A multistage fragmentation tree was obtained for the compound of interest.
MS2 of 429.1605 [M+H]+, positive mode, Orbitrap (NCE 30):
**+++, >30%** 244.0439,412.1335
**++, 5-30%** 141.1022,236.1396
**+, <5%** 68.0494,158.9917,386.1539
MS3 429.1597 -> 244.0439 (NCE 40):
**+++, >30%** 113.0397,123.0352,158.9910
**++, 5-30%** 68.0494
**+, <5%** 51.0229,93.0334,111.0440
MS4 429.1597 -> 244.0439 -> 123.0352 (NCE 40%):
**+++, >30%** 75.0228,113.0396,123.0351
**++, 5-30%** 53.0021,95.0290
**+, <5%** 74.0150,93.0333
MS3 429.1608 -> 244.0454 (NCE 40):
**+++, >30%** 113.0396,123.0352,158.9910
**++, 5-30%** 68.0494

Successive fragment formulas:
C18H26FN4O5S+ -(C8H15N3O2)-> C10H11FNO3S+ -(C7H2FO)-> C3H9NO2S+
formula: C18H25FN4O5S
smiles: NC(=O)N1CCCC(CNC(=O)C2CC(O)CN2S(=O)(=O)c2ccc(F)cc2)C1
